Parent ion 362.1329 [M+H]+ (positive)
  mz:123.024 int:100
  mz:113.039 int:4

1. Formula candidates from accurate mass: C18H20FN3O2S (-1.1 ppm), C11H24ClN3O8 (+1.2 ppm), C21H19N3OS (+2.0 ppm), C12H23Cl2F2N5O (+2.4 ppm); 44 CHNOPSFCl formulas within 5 ppm
2. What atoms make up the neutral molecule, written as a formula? C18H20FN3O2S
3. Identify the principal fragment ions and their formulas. 123.024 C7H4FO+
4. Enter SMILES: N(C(=O)CCc1csc(NC(=O)c2ccc(F)cc2)n1)C1CCCC1
5. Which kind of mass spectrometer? Orbitrap ID-X
6. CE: 60% (normalized)
